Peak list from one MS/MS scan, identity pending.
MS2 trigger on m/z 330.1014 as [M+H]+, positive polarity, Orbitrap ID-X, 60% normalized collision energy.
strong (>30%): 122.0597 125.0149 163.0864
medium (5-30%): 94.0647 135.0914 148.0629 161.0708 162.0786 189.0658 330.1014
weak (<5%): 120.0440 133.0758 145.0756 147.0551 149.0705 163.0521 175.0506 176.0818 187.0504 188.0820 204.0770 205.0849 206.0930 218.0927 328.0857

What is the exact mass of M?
329.0931
Which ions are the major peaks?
163.0864 C9H11N2O+; 161.0708 C9H9N2O+; 125.0149 C7H6Cl+
Assign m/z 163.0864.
C9H11N2O+
Any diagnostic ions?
125.0149 = chlorobenzyl
Best-fit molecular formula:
C17H16ClN3O2
Which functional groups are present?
amide, benzene ring, pyridine, aryl chloride
Best-matching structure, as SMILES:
Cn1ccc2c(cc(C(=O)NCc3cccc(Cl)c3)n2C)c1=O
Chemical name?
N-[(3-CHLOROPHENYL)METHYL]-1,5-DIMETHYL-4-OXO-1H,4H,5H-PYRROLO[3,2-C]PYRIDINE-2-CARBOXAMIDE
